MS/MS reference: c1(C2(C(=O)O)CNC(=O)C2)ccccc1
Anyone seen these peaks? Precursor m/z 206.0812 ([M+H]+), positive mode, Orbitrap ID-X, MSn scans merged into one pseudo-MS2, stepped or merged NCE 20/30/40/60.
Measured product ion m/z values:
Abundant, above 30% of base peak: 115.054, 117.070, 160.076, 206.081 | Less abundant, 5-30%: 63.023, 65.038, 89.038, 91.054, 103.054 | Low abundance, below 5%: 79.054, 107.049, 132.081, 143.049
